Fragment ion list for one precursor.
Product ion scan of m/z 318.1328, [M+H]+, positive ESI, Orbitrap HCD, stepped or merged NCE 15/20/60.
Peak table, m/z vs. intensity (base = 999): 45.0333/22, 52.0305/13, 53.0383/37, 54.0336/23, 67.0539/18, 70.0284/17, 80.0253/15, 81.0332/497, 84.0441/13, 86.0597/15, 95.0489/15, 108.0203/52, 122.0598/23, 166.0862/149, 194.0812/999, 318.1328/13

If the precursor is [M+H]+, then M = 318.1328 - 1.0073 = 317.1255 Da.
For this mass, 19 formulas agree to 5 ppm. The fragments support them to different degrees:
C12H20ClN5O3 +0.2 ppm, 100%
C11H20N5O4P +0.7 ppm, 100%
C17H19NO5 -2.5 ppm, 100%
Equal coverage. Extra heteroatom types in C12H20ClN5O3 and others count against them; C17H19NO5 stands (-2.5 ppm, RDBE 9).
Fragment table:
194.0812 C10H12NO3+, loss of C7H8O2
166.0862 C9H12NO2+, loss of C8H8O3
108.0203 C6H4O2+, loss of C11H16NO3
81.0332 C5H5O+, loss of C12H15NO4
53.0383 C4H5+, loss of C13H15NO5
The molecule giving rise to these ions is COc1ccccc1OCc1ccc(C(=O)N2CCOCC2)o1 (C17H19NO5).
Caveat: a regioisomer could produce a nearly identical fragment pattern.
